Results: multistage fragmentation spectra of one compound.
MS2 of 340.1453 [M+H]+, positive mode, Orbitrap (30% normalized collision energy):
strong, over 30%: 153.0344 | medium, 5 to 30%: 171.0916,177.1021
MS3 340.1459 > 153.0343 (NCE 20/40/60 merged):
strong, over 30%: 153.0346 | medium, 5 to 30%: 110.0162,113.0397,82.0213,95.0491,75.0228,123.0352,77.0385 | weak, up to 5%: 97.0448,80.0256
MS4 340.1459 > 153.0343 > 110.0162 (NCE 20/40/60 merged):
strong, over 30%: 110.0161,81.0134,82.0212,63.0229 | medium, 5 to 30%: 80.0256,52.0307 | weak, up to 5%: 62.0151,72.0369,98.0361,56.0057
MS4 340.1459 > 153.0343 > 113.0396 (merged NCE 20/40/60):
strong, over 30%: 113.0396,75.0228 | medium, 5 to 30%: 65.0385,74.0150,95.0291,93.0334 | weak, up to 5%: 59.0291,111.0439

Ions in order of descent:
C19H19FN3O2+ -(C11H13N3)-> C8H6FO2+ -(C2H3O)-> C6H3FO+
C19H19FN3O2+ -(C11H13N3)-> C8H6FO2+ -(C2O)-> C6H6FO+
Q: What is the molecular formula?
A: C19H18FN3O2
Q: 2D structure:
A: COc1ccc(C(=O)NCCc2ccn(-c3ccccc3)n2)c(F)c1
